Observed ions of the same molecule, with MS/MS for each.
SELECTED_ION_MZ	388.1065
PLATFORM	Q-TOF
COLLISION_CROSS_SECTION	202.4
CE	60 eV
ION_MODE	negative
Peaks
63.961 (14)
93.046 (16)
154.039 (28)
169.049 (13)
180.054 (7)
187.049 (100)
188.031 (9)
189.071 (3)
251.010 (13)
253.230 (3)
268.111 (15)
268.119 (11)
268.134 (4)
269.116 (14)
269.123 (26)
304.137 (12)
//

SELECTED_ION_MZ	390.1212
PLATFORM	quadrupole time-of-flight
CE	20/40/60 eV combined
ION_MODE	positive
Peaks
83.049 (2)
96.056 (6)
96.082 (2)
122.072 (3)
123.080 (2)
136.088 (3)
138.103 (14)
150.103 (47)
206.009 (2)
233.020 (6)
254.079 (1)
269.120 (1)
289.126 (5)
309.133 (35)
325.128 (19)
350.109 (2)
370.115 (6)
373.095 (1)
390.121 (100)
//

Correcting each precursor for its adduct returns 389.1138 from 388.1065 as [M-H]-, 389.1139 from 390.1212 as [M+H]+.
- Which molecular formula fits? C15H18F3N5O2S
- Identify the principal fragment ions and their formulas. from the [M-H]- precursor, 251.010 C8H6F3N2O2S-, 93.046 C5H5N2-, 63.961 O2S-
- Propose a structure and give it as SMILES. C1CCCn2c(nnc2CNc2ccc(S(N)(=O)=O)cc2C(F)(F)F)C1
